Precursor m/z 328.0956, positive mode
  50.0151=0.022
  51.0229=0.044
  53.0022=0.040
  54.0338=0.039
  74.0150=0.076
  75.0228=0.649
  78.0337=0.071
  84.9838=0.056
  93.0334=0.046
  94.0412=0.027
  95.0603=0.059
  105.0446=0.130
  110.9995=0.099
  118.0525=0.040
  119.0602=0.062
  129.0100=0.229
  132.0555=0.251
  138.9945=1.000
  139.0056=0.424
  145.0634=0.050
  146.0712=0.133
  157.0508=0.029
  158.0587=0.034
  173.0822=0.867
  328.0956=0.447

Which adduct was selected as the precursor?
[M+H]+
Which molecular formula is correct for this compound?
C16H14ClN5O
Which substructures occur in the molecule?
amide; benzene ring; pyrazole; aryl chloride
Compound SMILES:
Cn1cc(-c2nccnc2CNC(=O)c2ccccc2Cl)cn1
MS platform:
Orbitrap ID-X, MSn scans merged into one pseudo-MS2
Collision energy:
NCE 20/30/40/60 merged
